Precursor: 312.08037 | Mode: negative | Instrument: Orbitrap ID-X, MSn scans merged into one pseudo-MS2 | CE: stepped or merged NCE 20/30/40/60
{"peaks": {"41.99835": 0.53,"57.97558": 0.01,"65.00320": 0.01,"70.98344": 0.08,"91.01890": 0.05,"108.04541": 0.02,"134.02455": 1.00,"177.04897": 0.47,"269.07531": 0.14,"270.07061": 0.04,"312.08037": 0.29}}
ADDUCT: [M-H]-
NEUTRAL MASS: 313.0885
FORMULA: C16H15N3O2S
SMILES: Cc1cc(C)c2c(N)c(C(=O)Nc3cccc(O)c3)sc2n1
